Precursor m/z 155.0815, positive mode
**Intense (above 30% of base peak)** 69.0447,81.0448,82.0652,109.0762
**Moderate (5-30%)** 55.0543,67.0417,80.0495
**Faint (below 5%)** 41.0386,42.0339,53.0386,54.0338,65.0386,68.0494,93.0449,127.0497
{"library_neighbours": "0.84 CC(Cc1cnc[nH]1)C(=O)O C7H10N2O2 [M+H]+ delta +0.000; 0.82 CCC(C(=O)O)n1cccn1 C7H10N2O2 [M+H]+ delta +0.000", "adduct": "[M+H]+", "candidate_formulas": "C7H10N2O2 (0.0 ppm)", "formula": "C7H10N2O2", "fragments": "109.0762 C6H9N2+, 93.0449 C5H5N2+, 81.0448 C4H5N2+, 80.0495 C5H6N+, 69.0447 C3H5N2+, 55.0543 C4H7+, 41.0386 C3H5+", "neutral_losses": "CH2O2 (formic acid (or H2O + CO)) to 109.0762", "smiles": "CC(C)(C(=O)O)c1cnc[nH]1", "instrument": "Orbitrap ID-X", "collision_energy": "NCE 60"}
